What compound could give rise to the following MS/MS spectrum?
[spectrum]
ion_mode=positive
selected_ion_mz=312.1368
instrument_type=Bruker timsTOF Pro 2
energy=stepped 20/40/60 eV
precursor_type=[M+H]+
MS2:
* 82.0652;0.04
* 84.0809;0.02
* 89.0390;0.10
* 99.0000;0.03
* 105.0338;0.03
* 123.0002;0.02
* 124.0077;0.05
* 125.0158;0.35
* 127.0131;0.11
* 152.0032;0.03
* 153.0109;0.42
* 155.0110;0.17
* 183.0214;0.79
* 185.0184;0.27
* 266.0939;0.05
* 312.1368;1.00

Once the [M+H]+ adduct is accounted for, M = 312.1368 - 1.0073 = 311.1295 Da.
Of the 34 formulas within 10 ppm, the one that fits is C16H22ClNO3 (+2.3 ppm, RDBE 6).
Annotated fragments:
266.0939 C14H17ClNO2+, loss of ethanol (C2H6O)
183.0214 C9H8ClO2+, loss of C7H15NO
153.0109 C8H6ClO+, loss of C8H17NO2
152.0032 C8H5ClO+, loss of C8H18NO2
125.0158 C7H6Cl+, loss of C9H17NO3; chlorobenzyl
124.0077 C7H5Cl+, loss of C9H18NO3
89.0390 C7H5+, loss of C9H18ClNO3
82.0652 C5H8N+, loss of C11H15ClO3
Bond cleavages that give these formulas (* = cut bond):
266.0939 *C1CCN(Cc2cc(C(=O)OC)ccc2Cl)CC1
183.0214 *Cc1cc(C(=O)OC)ccc1Cl
153.0109 *Cc1cc(C(*)=O)ccc1Cl
152.0032 *Cc1cc(C(*)=O)ccc1Cl
Best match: CCOC1CCN(Cc2cc(C(=O)OC)ccc2Cl)CC1 [C16H22ClNO3]
